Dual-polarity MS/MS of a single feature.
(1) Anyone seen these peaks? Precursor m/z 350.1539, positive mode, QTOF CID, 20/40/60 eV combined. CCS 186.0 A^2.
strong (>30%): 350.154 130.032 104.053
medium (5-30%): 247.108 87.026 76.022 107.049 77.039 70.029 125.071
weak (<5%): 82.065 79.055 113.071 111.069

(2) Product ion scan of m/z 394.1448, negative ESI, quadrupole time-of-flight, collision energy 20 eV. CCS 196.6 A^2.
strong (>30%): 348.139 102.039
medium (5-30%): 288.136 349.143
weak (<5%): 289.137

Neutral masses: 349.1466 from 350.1539 as [M+H]+; 349.1466 from 394.1448 as [M+HCOO]-.
1. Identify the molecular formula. C17H23N3O3S
2. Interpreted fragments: from the [M+HCOO]- precursor, 348.139 C17H22N3O3S-; 288.136 C15H18N3O3-; 102.039 C4H8NS-
3. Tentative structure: O=C(COc1ccccc1)N1CCC(NC(=O)N2CCSCC2)C1
4. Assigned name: N-[1-(2-phenoxyacetyl)pyrrolidin-3-yl]thiomorpholine-4-carboxamide
